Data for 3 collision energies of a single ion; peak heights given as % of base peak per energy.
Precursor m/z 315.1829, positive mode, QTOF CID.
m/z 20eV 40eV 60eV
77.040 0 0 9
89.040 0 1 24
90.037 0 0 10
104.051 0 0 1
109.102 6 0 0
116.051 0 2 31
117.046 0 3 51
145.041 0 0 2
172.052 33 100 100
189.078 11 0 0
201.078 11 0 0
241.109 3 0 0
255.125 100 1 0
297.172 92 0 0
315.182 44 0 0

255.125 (C14H15N4O+) is most intense at low collision energy but is overtaken by 172.052 (C9H6N3O+) at high collision energy.
Precursor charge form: [M+H]+
What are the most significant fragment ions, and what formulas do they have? 297.172 C17H21N4O+; 255.125 C14H15N4O+; 201.078 C10H9N4O+; 189.078 C9H9N4O+; 172.052 C9H6N3O+; 116.051 C8H6N+
Elemental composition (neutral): C17H22N4O2
Connectivity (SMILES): CC(O)CC1CCCCN1C(=O)c1cnn(-c2ccccc2)n1
